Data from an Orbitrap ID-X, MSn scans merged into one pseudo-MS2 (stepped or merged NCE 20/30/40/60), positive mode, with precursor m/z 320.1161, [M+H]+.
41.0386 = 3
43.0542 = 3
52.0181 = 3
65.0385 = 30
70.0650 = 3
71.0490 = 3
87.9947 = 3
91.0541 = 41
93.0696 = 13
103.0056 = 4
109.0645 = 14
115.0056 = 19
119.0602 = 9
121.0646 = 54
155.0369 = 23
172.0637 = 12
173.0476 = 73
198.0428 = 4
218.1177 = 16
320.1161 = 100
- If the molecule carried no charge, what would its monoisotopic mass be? 319.1088
- Which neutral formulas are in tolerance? C16H18ClN3O2 (+0.2 ppm), C15H18N3O3P (+0.8 ppm), C11H19Cl2N7 (+2.9 ppm), C13H19ClFN3O3 (-3.4 ppm), C10H18F4N3O2P (+4.8 ppm); 25 CHNOPSFCl formulas within 5 ppm
- What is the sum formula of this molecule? C16H18ClN3O2
- 2D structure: COc1ccccc1CC(=O)N1CC(Cn2cc(Cl)cn2)C1
